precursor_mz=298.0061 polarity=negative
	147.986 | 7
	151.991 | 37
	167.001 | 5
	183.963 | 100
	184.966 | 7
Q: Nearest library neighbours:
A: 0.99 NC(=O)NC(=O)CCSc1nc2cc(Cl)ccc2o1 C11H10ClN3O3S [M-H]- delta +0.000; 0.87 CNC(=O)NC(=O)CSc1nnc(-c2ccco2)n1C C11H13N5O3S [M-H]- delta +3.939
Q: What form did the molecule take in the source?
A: [M-H]-
Q: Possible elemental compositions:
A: C8H13NO7S2 (+0.1 ppm), C11H10ClN3O3S (+0.8 ppm), C8H14Cl2F3NOS (+2.8 ppm), C12H3ClFN7 (+3.8 ppm); 62 CHNOPSFCl formulas within 10 ppm
Q: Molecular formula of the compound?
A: C11H10ClN3O3S
Q: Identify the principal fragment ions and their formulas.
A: 183.963 C7H3ClNOS-, 151.991 C7H3ClNO-, 147.986 C7H2NOS-
Q: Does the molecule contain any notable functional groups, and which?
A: amide; imide; urea; thioether; benzene ring; aryl chloride
Q: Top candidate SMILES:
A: NC(=O)NC(=O)CCSc1nc2ccc(Cl)cc2o1
Q: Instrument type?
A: Bruker timsTOF Pro 2
Q: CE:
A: 40 eV
Q: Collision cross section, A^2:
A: 181.0
